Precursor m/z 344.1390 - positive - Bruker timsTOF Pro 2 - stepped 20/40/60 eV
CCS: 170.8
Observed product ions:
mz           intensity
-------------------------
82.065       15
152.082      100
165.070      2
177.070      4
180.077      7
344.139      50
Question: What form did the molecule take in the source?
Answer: [M+H]+
Question: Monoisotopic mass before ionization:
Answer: 343.1314
Question: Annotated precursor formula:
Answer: C13H22N5O4S+
Question: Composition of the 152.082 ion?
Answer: C7H10N3O+
Question: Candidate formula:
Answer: C13H21N5O4S
Question: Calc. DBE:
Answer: 6
Question: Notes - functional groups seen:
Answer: amide, sulfonamide, piperazine
Question: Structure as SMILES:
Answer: CS(=O)(=O)N1CCN(C(=O)Cn2nc3n(c2=O)CCCC3)CC1
